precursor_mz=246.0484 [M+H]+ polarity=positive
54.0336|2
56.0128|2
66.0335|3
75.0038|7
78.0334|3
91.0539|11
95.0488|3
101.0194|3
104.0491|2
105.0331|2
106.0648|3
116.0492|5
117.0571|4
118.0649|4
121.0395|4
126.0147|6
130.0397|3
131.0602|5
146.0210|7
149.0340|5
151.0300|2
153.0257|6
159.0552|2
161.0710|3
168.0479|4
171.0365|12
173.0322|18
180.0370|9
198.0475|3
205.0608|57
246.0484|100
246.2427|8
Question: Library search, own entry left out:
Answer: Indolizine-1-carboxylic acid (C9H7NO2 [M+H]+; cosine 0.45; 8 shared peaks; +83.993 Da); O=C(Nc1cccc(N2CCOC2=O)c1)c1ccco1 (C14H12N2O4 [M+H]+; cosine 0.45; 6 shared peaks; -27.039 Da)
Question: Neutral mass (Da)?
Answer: 245.0412
Question: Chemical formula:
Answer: C9H6F3N3O2
Question: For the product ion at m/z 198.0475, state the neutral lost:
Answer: CHFO
Question: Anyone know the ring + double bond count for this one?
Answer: 7
Question: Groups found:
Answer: carboxylic acid, pyrazole, pyrimidine, trifluoromethyl
Question: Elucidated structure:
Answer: Cc1cc(C(F)(F)F)n2nc(C(=O)O)cc2n1
Question: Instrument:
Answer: Orbitrap ID-X
Question: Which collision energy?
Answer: NCE 20/60 merged
